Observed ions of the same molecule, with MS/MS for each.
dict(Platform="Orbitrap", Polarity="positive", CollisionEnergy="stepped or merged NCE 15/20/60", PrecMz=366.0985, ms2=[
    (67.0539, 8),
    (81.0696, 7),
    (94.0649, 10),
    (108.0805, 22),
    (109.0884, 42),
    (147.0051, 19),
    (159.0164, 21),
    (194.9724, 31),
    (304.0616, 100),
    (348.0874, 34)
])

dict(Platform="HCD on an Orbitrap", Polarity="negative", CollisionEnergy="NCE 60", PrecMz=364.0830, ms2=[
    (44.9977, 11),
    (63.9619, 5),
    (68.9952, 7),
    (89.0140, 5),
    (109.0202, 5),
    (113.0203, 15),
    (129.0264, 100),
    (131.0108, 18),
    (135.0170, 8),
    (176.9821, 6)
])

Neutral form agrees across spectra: 365.0912 from 366.0985 as [M+H]+; 365.0903 from 364.0830 as [M-H]-.
1. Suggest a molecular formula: C15H18F3NO4S
2. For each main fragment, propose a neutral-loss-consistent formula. from the [M+H]+ precursor, 348.0874 C15H17F3NO3S+; 304.0616 C13H13F3NO2S+; 194.9724 C6H2F3O2S+; 109.0884 C7H11N+; 108.0805 C7H10N+
3. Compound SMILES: CC(CC(=O)O)C1CCCN(S(=O)(=O)c2ccc(F)c(F)c2F)C1
4. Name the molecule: 3-[1-(2,3,4-trifluorobenzenesulfonyl)piperidin-3-yl]butanoic acid
